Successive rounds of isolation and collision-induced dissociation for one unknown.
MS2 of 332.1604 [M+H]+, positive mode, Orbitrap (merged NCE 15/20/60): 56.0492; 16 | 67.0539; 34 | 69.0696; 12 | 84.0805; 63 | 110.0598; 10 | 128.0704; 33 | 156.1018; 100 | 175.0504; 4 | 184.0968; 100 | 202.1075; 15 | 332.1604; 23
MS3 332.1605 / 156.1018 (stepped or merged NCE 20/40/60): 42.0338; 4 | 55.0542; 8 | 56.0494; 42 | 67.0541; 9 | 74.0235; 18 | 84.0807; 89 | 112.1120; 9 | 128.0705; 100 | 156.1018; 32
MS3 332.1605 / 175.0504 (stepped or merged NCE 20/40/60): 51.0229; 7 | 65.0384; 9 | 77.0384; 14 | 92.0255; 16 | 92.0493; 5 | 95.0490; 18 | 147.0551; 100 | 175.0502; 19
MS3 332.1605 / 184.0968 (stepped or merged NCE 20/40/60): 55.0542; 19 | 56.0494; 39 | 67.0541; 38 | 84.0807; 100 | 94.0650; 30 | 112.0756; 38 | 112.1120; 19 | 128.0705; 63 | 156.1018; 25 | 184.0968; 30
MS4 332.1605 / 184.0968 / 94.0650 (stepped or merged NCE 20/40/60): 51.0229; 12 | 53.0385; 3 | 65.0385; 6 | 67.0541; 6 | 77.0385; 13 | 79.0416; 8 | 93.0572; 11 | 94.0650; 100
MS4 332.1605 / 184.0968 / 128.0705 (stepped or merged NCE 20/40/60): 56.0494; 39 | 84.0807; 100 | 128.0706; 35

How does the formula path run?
C17H22N3O4+, minus C9H8N2O2 gives C8H14NO2+
C17H22N3O4+, minus C8H15NO2 gives C9H7N2O2+
Q: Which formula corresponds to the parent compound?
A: C17H21N3O4
Q: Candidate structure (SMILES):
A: CCOC(=O)C1CCN(c2nc(-c3ccc(OC)cc3)no2)CC1
